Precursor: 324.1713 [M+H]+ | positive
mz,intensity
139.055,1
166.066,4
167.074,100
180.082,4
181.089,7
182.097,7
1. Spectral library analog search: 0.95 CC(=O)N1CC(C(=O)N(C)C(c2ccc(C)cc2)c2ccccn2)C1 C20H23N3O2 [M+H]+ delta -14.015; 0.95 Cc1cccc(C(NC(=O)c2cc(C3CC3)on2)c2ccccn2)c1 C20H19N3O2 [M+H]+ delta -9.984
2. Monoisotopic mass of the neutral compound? 323.1634
3. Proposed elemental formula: C19H21N3O2
4. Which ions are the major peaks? 182.097 C13H12N+; 181.089 C13H11N+; 180.082 C13H10N+; 167.074 C12H9N+; 166.066 C12H8N+
5. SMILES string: Cc1ccc(C(NC(=O)C2CCCC(=O)N2)c2ccccn2)cc1
6. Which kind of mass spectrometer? Bruker timsTOF Pro 2
7. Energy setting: 60 eV
